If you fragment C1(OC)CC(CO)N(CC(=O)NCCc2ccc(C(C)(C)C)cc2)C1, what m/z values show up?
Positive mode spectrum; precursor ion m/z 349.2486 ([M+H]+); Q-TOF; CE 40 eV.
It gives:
Tall, >30%: 144.1026 | Medium, 5-30%: 86.0604 112.0763 | Short, <5%: 94.0652
CCS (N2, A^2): 188.7
